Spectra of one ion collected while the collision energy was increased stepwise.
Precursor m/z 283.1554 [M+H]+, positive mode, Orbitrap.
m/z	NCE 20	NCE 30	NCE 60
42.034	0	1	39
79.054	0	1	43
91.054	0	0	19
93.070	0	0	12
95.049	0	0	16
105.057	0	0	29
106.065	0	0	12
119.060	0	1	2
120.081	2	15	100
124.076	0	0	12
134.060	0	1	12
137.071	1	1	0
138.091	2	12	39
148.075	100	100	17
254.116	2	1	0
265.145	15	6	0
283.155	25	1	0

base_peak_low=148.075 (C9H10NO+); base_peak_high=120.081 (C8H10N+)
formula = C16H18N4O
smiles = CN(C)c1cccc(C(=O)Nc2nccnc2C2CC2)c1
